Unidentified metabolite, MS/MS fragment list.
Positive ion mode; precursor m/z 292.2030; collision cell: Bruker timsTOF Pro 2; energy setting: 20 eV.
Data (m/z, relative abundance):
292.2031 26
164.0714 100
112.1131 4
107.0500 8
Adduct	[M+H]+
Formula	C16H25N3O2
Smiles	CCN1CCC(NCc2ccc(OCC(N)=O)cc2)CC1
